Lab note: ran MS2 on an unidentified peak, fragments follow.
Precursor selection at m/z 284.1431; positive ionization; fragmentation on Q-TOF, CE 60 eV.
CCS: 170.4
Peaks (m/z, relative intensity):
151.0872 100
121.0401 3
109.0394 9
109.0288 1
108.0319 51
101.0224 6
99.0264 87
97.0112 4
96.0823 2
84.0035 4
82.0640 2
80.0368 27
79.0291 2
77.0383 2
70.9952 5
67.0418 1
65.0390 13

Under [M+H]+, neutral M equals 284.1431 - 1.0073 = 283.1358 Da.
21 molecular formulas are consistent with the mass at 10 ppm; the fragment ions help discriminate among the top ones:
C13H21N3O2S +1.3 ppm, 100%
C11H23FNO4P +3.4 ppm, 91%
C11H26NO3PS -4.5 ppm, 94%
Fragment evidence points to C13H21N3O2S; deviation +1.3 ppm, 5 rings plus double bonds.
Peak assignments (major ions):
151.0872 C8H11N2O+, loss of C5H11NOS
109.0394 C5H5N2O+, loss of C8H17NOS
108.0319 C5H4N2O+, loss of C8H18NOS
99.0264 C5H7S+, loss of C8H15N3O2
80.0368 C4H4N2+, loss of C9H18NO2S
70.9952 C3H3S+, loss of C10H19N3O2
65.0390 C5H5+, loss of C8H17N3O2S
Bond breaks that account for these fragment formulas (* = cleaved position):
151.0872 *C(=O)c1cc(CC(C)C)n[nH]1
109.0394 *Cc1cc(C(*)=O)[nH]n1
108.0319 *Cc1cc(C(*)=O)[nH]n1
99.0264 *CC1(*)CCSC1
Output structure CC(C)Cc1cc(C(=O)NCC2(O)CCSC2)[nH]n1, formula C13H21N3O2S.
